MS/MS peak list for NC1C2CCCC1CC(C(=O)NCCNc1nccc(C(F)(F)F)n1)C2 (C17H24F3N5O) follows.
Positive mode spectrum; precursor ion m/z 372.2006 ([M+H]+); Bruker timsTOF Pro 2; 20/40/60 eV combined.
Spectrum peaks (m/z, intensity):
strong (>30%): 79.055 [C6H7+] 93.070 [C7H9+] 121.102 [C9H13+] 190.059 [C7H7F3N3+] 207.086 [C7H10F3N4+] 355.175 [C17H22F3N4O+] 372.202 [C17H25F3N5O+]
medium (5-30%): 131.086 [C10H11+] 138.128 [C9H16N+] 192.139 [C12H18NO+]
Ion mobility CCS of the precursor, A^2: 192.5
